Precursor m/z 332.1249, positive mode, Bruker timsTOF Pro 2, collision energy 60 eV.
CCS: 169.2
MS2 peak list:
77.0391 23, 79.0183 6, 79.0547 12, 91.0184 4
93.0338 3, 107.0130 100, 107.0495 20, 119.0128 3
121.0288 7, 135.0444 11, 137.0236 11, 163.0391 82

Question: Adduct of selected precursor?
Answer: [M+H]+
Question: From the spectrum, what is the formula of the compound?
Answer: C16H17N3O5
Question: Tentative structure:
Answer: O=C(NC1COCC1Oc1cn[nH]c1)c1cccc2c1OCCO2
